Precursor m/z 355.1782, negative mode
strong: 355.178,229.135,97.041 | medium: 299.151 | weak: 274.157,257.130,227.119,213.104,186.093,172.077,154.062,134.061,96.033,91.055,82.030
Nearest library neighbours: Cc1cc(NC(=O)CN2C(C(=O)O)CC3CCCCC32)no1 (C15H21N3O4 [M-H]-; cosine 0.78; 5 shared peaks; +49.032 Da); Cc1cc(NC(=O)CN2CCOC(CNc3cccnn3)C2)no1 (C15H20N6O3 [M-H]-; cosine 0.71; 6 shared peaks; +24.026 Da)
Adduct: [M-H]-
Exact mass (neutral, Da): 356.1848
Molecular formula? C19H24N4O3
Functional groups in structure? amide; tertiary amine; benzene ring; piperidine
SMILES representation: Cc1cc(NC(=O)CN2CCC(NC(=O)c3ccccc3C)CC2)no1
MS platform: Bruker timsTOF Pro 2
Collision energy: 20/40/60 eV combined
Collision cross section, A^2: 187.4
